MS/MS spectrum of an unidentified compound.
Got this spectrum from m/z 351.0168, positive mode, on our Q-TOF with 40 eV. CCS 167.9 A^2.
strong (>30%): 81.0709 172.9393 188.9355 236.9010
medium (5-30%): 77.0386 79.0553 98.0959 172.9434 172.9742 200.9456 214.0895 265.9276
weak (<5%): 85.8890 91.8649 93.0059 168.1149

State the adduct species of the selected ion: [M+H]+
Identify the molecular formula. C12H16BrFN2O2S
Structure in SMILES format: C1CCC(NS(=O)(=O)c2ccc(F)cc2Br)C1CN
